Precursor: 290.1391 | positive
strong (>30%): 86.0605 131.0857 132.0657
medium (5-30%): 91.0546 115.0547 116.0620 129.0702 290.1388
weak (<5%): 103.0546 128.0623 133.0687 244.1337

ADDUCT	[M+H]+
FORMULA	C16H19NO4
FRAGMENTS	132.0657 C5H10NO3+; 131.0857 C10H11+; 86.0605 C4H8NO+
SMILES	C1Cc2ccc(CC(=O)N3CCOCC3C(=O)O)cc2C1
NAME	4-[2-(2,3-dihydro-1H-inden-5-yl)acetyl]morpholine-3-carboxylic acid
INSTRUMENT	Bruker timsTOF Pro 2
COLLISION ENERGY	20/40/60 eV combined
CCS	169.6
